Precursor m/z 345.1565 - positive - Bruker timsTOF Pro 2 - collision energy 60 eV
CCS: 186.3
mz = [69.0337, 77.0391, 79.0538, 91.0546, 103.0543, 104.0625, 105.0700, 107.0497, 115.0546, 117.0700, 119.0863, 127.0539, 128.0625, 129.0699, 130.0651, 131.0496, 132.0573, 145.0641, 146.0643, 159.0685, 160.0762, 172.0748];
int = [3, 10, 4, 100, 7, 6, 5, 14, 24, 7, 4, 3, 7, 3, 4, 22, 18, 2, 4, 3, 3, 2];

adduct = [M+H]+
neutral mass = 344.1485
formula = C17H20N4O4
fragments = 131.0496 C9H7O+, 115.0546 C9H7+, 91.0546 C7H7+
rdbe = 10
groups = amide, alcohol, methoxy, benzene ring
smiles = COc1ccccc1C1(NC(=O)c2cn(C3COCC3O)nn2)CC1
